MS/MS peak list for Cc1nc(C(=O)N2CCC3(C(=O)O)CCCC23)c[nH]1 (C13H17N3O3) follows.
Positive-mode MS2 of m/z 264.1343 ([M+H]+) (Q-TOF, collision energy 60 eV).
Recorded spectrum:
(66.034, 53)
(81.045, 436)
(82.028, 32)
(82.065, 115)
(93.070, 22)
(109.040, 999)
(110.097, 378)
CCS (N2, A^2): 159.8
